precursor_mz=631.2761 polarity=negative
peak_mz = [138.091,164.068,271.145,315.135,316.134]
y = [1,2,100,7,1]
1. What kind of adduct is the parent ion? [2M-H]-
2. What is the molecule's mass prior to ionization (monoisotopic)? 316.1423
3. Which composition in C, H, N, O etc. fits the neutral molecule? C17H20N2O4
4. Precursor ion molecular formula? C34H39N4O8-
5. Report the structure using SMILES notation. Cc1noc(C)c1C(C)CC(=O)Nc1ccccc1CC(=O)O
6. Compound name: 2-{2-[3-(3,5-dimethyl-1,2-oxazol-4-yl)butanamido]phenyl}acetic acid
7. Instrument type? Bruker timsTOF Pro 2
8. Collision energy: 40 eV
9. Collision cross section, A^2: 245.9
